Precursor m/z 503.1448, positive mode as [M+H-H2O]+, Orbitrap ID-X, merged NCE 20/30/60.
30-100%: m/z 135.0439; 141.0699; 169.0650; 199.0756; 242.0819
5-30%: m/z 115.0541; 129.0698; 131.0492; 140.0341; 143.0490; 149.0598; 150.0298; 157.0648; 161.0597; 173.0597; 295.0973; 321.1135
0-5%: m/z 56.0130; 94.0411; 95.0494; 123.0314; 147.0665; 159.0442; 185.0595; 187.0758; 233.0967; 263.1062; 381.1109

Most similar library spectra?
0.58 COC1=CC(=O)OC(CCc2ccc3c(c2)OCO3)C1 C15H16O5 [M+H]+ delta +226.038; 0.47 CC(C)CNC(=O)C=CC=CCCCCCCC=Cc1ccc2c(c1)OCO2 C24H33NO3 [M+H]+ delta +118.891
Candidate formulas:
C27H24N2O9 (-0.2 ppm), C21H23ClF2N10S (-0.7 ppm), C20H30ClN4O8P (-1.7 ppm), C15H32F3N2O10PS (+2.6 ppm); 266 CHNOPSFCl formulas within 5 ppm
MolecularFormula:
C27H24N2O9
Which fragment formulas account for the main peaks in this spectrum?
321.1135 C20H17O4+; 242.0819 C14H12NO3+; 199.0756 C13H11O2+; 169.0650 C12H9O+; 135.0439 C8H7O2+
Structure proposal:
O=C(Oc1ccc([N+](=O)[O-])cc1)N1CCC(C(O)(c2ccc3c(c2)OCO3)c2ccc3c(c2)OCO3)CC1
